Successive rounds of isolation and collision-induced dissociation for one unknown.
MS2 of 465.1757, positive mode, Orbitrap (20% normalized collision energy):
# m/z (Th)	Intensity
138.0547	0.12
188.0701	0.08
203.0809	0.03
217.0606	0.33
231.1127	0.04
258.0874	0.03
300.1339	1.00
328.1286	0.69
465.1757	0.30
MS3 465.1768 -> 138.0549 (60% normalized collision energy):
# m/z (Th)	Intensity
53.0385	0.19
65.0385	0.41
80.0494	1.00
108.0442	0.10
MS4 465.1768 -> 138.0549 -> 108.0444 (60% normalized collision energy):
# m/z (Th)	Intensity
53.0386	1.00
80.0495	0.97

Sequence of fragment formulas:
C24H25N4O6+ -(C17H17N3O4)-> C7H8NO2+ -(CH2O)-> C6H6NO+
Adduct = [M+H]+
Formula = C24H24N4O6
Smiles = CCn1c(=O)[nH]c2cc(C(=O)N3CCC(C(=O)Nc4ccc5c(c4)OCO5)CC3)ccc2c1=O
